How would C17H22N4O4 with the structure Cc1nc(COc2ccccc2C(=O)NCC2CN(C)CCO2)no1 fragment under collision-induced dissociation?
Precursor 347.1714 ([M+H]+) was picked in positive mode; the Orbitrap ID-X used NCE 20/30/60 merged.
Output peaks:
121.028:100 217.061:99 347.171:49 114.091:20 43.018:18 175.050:14 56.013:6 97.039:2 138.031:2
